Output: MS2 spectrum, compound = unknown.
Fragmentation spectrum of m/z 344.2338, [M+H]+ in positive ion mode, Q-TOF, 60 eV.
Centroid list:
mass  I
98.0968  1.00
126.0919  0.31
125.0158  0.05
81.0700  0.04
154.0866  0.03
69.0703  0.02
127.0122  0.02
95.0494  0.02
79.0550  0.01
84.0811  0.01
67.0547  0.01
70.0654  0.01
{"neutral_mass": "343.2260", "precursor_ion": "C20H30N3O2+", "formula": "C20H29N3O2", "rdbe": "8", "groups": "amide; lactam; aniline nitrogen; benzene ring; piperidine", "smiles": "Cc1ccccc1NC1CCN(C(=O)CN2CCCCCC2=O)CC1"}
